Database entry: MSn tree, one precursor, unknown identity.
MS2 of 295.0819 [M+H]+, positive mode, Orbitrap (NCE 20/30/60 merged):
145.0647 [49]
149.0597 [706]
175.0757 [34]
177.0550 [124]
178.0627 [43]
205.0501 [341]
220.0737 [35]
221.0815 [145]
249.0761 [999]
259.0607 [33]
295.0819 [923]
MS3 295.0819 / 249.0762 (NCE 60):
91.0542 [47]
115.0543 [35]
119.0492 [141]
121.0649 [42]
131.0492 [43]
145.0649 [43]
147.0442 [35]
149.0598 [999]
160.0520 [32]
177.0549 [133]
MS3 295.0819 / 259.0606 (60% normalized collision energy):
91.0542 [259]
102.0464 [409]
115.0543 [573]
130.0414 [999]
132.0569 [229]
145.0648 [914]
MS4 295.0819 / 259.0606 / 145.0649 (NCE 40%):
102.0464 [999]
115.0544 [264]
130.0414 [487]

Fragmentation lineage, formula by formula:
C14H15O7+, minus CH2O2 gives C13H13O5+
C14H15O7+, minus H4O2 gives C14H11O5+, minus C4H2O4 gives C10H9O+
Question: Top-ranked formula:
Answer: C14H14O7
Question: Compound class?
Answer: Isocoumarins and derivatives
Question: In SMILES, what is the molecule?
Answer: c12c(OC)cc(OC)cc1cc(CC(O)C(=O)O)oc2=O
